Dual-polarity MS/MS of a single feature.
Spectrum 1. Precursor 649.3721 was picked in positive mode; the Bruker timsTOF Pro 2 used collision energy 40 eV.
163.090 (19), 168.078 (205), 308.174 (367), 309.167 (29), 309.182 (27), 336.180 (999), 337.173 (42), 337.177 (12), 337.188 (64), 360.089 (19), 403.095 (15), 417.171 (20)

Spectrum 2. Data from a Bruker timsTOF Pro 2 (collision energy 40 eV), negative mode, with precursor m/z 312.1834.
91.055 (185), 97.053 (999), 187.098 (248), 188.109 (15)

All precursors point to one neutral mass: 313.1914 from 649.3721 as [2M+Na]+, 313.1907 from 312.1834 as [M-H]-.
- Give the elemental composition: C17H23N5O
- Which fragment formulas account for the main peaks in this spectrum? from the [M-H]- precursor, 187.098 C10H11N4-, 97.053 C3H5N4-, 91.055 C7H7-
- Give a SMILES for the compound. O=C(Cn1nnnc1CCCc1ccccc1)NCC1CCC1
- What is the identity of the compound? N-(cyclobutylmethyl)-2-[5-(3-phenylpropyl)-1H-1,2,3,4-tetrazol-1-yl]acetamide
